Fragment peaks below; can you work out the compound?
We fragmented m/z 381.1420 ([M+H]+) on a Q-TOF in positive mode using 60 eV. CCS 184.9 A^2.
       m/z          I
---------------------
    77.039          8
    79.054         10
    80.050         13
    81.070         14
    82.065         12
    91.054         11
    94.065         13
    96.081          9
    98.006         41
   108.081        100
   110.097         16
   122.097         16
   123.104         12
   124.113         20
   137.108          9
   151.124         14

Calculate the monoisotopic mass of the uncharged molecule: 380.1341. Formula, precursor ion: C17H25N4O2S2+. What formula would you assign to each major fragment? 124.113 C8H14N+; 108.081 C7H10N+; 98.006 C4H4NS+. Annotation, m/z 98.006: C4H4NS+. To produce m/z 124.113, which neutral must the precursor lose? C9H11N3O2S2. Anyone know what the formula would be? C17H24N4O2S2. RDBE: 8. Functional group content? tertiary amine; nitrile; sulfonamide; piperidine; thiazole. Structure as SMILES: CN(Cc1nccs1)C1CC12CCN(S(=O)(=O)CC1(C#N)CC1)CC2.
